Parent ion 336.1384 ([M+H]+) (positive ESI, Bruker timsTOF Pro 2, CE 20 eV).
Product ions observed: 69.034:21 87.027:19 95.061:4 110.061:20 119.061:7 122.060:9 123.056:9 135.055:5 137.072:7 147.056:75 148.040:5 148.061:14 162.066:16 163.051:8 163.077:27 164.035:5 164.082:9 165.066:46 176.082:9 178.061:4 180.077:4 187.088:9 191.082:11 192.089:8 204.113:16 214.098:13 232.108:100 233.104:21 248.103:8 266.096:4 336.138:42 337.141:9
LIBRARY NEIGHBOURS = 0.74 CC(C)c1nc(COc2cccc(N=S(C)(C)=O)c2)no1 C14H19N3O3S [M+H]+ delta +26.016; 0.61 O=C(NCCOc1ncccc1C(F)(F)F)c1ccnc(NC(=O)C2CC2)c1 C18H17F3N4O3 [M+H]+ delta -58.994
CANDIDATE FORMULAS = C11H24F3N3OS2 (-0.5 ppm), C16H21N3O3S (+2.3 ppm), C12H21N3O8 (-5.2 ppm), C18H19F2NO3 (-6.5 ppm), C13H23Cl2N5O (+9.4 ppm); 60 CHNOPSFCl formulas within 10 ppm
FORMULA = C16H21N3O3S
FRAGMENTS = 187.088 C11H11N2O+, 147.056 C8H7N2O+, 110.061 C6H8NO+
GROUPS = benzene ring
SMILES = C1CCCS1(=O)=Nc1cccc(OCc2noc(C(C)C)n2)c1
